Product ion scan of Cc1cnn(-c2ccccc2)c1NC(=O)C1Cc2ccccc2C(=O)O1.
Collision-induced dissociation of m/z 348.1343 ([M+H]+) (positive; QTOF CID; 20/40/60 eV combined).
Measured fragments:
348.135 / 1000 C20H18N3O3+, 320.140 / 155 C19H18N3O2+, 200.083 / 159 C11H10N3O+, 174.104 / 150 C10H12N3+, 130.066 / 80 C9H8N+, 119.052 / 123 C8H7O+, 91.055 / 84 C7H7+
